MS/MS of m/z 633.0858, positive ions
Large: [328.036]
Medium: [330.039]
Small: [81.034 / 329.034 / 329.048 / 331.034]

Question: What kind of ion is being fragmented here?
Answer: [2M+Na]+
Question: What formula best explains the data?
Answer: C13H11N3O4S
Question: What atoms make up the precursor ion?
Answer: C26H22N6NaO8S2+
Question: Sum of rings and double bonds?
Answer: 10
Question: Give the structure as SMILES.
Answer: O=C(O)CSc1nnc(-c2ccco2)n1Cc1ccco1
Question: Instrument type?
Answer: Bruker timsTOF Pro 2
Question: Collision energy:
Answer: stepped 20/40/60 eV
Question: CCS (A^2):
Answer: 231.5
